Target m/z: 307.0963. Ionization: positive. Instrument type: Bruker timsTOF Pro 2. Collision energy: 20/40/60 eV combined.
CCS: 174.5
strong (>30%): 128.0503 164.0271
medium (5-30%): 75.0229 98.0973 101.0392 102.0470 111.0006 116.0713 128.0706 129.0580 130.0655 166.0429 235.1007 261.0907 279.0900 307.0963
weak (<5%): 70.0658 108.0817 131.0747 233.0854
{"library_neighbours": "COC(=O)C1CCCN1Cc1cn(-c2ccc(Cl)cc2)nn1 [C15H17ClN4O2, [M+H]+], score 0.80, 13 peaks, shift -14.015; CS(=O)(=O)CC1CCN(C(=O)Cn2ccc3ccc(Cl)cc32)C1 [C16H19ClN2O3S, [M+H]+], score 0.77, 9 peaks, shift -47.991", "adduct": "[M+H]+", "formula": "C14H15ClN4O2", "neutral_losses": "CH2O2 (formic acid (or H2O + CO)) to 261.0907", "smiles": "O=C(O)C1CCCN1Cc1cn(-c2ccc(Cl)cc2)nn1", "name": "(2R)-1-{[1-(4-chlorophenyl)-1H-1,2,3-triazol-4-yl]methyl}pyrrolidine-2-carboxylic acid"}
